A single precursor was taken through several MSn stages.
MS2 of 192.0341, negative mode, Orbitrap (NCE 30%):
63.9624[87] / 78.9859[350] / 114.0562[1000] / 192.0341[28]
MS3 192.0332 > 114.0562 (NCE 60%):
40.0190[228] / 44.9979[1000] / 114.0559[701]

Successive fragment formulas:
C6H10NO4S- -(CH2O2S)-> C5H8NO2-
- Adduct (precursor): [M-H]-
- Deduce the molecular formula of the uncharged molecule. C6H11NO4S
- Putative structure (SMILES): CS(=O)(=O)N1CCCC1C(=O)O
